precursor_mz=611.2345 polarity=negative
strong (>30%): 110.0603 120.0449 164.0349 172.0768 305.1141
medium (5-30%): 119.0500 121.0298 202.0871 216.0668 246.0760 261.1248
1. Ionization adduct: [2M-H]-
2. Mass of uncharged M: 306.1216
3. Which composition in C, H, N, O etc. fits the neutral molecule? C15H18N2O5
4. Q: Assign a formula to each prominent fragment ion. 305.1141 C15H17N2O5-; 246.0760 C13H12NO4-; 216.0668 C12H10NO3-; 202.0871 C12H12NO2-; 172.0768 C11H10NO-; 164.0349 C8H6NO3-; 120.0449 C7H6NO-; 110.0603 C6H8NO-
5. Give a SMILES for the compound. NC(=O)CC1(NC(=O)c2ccc(C(=O)O)cc2)CCOCC1
6. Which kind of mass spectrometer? Bruker timsTOF Pro 2
7. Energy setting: 60 eV
8. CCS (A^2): 249.9
